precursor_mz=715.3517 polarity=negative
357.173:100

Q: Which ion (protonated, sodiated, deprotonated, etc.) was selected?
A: [2M-H]-
Q: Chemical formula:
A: C22H22N4O
Q: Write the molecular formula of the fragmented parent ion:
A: C44H43N8O2-
Q: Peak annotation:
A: 357.173 C22H21N4O-
Q: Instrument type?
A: Bruker timsTOF Pro 2
Q: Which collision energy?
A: 40 eV
Q: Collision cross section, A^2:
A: 270.4
